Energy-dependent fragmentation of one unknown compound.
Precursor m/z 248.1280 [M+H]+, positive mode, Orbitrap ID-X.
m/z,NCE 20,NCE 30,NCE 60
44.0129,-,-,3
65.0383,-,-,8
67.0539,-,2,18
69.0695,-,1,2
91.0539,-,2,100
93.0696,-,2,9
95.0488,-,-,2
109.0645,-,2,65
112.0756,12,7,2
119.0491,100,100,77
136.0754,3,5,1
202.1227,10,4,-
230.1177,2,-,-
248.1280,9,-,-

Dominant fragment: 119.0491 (C8H7O+) at low energy, 91.0539 (C7H7+) at high energy.
Write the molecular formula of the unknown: C14H17NO3. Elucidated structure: Cc1cccc(C(=O)NC2CCC(C(=O)O)C2)c1.
